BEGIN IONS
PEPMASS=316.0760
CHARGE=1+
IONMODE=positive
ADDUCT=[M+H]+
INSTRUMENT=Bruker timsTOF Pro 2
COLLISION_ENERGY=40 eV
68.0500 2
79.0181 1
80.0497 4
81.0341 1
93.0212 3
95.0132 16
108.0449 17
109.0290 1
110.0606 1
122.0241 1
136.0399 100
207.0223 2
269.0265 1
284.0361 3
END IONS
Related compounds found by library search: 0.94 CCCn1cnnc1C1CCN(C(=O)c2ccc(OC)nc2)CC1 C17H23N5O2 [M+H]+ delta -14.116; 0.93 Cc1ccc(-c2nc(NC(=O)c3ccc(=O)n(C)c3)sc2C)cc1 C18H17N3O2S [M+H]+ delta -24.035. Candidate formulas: C13H7F2N7O (+2.3 ppm), C15H13N3O3S (+3.1 ppm), C7H14F5N3O3S (+3.6 ppm), C7H18ClN7OS2 (-4.9 ppm); 62 CHNOPSFCl formulas within 10 ppm. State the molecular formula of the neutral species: C15H13N3O3S. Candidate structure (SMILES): COc1ccc(C(=O)Nc2nc3c(OC)cccc3s2)cn1. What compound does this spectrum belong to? 6-methoxy-N-(4-methoxy-1,3-benzothiazol-2-yl)pyridine-3-carboxamide.
